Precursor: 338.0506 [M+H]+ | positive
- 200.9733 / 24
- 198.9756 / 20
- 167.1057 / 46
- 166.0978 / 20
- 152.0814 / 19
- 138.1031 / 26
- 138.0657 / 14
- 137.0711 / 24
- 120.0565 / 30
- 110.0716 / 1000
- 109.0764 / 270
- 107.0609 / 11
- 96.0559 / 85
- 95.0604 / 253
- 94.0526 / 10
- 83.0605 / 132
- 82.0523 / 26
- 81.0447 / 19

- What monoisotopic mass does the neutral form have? 337.0426
- Formula: C14H16BrN3O2
- Which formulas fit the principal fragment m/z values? 110.0716 C5H8N3+, 96.0559 C4H6N3+, 95.0604 C5H7N2+, 83.0605 C4H7N2+
- Write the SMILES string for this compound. CC(Oc1ccccc1Br)C(=O)NCc1ccnn1C
- Instrument: Bruker timsTOF Pro 2
- Which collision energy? 40 eV
- Collision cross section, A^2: 170.4
